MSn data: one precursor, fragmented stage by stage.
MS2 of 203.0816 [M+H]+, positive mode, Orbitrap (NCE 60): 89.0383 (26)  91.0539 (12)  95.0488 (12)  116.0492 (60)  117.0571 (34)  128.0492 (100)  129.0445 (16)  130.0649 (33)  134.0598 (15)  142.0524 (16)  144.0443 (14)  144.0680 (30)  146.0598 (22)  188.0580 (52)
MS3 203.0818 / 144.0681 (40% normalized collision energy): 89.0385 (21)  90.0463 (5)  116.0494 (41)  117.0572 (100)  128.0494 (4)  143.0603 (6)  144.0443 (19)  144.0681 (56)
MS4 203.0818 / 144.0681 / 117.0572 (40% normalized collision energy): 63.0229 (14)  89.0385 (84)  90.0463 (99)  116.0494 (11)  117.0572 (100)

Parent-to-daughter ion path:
C11H11N2O2+, minus C2H3O2 gives C9H8N2+, minus CHN gives C8H7N+
Based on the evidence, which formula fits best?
C11H10N2O2
Connectivity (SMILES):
CNc1cc(C(=O)O)c2ccccc2n1
